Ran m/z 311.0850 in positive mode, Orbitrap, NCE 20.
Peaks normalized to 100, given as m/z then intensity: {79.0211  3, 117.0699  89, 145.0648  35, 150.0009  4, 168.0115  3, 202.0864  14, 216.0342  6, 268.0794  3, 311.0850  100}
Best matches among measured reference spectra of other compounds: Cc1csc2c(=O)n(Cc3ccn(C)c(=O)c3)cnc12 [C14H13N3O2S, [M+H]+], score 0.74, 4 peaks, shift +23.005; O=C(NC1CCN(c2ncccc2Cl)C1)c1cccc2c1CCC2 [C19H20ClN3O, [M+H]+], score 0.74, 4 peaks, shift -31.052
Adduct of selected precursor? [M+H]+
Elemental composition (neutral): C17H14N2O2S
Interpreted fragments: 216.0342 C11H8N2OS+, 150.0009 C7H4NOS+, 145.0648 C10H9O+, 117.0699 C9H9+
RDBE: 12
Enter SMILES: C(=O)(Nc1cc(-c2ccsc2)no1)C1(c2ccccc2)CC1
Best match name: 1-PHENYL-N-[3-(THIOPHEN-3-YL)-1,2-OXAZOL-5-YL]CYCLOPROPANE-1-CARBOXAMIDE
